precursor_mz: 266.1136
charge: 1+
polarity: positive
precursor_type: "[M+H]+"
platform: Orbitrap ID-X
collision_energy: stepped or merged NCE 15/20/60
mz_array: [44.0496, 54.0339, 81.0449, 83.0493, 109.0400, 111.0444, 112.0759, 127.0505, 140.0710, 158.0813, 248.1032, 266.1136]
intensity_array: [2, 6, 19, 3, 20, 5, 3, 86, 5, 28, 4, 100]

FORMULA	C12H15N3O4
SMILES	Cc1nc(C(=O)N2CC3COCC3(C(=O)O)C2)c[nH]1
